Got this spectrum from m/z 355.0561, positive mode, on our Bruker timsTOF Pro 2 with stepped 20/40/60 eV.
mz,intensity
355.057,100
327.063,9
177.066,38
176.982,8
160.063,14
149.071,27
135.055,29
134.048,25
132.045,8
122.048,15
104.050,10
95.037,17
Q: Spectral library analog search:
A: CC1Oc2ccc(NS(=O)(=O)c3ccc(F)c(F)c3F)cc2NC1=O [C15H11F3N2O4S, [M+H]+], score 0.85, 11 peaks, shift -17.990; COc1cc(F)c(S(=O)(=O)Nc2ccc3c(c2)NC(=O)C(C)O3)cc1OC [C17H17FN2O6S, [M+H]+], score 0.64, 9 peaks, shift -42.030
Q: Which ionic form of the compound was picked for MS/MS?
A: [M+H]+
Q: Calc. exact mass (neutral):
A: 354.0486
Q: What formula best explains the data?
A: C15H12F2N2O4S
Q: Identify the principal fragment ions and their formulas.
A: 149.071 C8H9N2O+; 135.055 C7H7N2O+; 134.048 C7H6N2O+
Q: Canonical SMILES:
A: CC1Oc2ccc(NS(=O)(=O)c3ccc(F)cc3F)cc2NC1=O
